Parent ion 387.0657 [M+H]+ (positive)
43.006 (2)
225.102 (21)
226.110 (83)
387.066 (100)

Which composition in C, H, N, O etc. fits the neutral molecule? C20H16Cl2N2O2
Which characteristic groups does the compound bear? amide, benzene ring, pyridine, aryl chloride
Resolved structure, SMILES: c1ccc(CNC(=O)c2ccc(COc3cc(Cl)ccc3Cl)cc2)nc1
Library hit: 4-[(2,5-dichlorophenoxy)methyl]-N-(pyridin-2-ylmethyl)benzamide
Instrument: Orbitrap ID-X
Energy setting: 20% (normalized)
